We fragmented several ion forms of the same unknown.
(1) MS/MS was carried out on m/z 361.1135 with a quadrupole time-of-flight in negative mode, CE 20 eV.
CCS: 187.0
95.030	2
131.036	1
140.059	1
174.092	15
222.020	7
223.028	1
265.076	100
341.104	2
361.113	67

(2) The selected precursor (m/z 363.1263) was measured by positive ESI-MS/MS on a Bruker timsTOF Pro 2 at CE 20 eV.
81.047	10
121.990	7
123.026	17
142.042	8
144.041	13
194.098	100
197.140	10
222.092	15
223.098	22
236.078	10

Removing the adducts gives 362.1208 from 361.1135 as [M-H]-, 362.1190 from 363.1263 as [M+H]+.
{"formula": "C19H20ClFN2O2", "fragments": "from the [M-H]- precursor, 265.076 C13H14ClN2O2-, 222.020 C10H7ClN2O2-, 174.092 C11H12NO-", "smiles": "CC(C)C(NC(=O)c1ccccc1F)C(=O)NCc1cccc(Cl)c1"}
